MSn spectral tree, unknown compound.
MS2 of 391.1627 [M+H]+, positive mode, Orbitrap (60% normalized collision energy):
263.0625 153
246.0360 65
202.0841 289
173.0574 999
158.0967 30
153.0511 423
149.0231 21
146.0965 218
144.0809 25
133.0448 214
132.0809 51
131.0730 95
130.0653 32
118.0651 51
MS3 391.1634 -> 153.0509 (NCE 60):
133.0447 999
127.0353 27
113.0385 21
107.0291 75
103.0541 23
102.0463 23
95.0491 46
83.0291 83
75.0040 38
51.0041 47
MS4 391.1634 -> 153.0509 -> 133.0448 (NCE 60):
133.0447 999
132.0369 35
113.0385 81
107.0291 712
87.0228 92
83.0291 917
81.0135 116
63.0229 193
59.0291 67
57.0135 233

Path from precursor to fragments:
C21H22F3N2O2+ -(C12H15FN2O2)-> C9H7F2+ -(FH)-> C9H6F+
Anyone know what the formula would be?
C21H21F3N2O2
Enter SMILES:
C1CN(CCc2ccc(C(F)(F)F)cc2)CCC12OC(=O)Nc1ccccc12
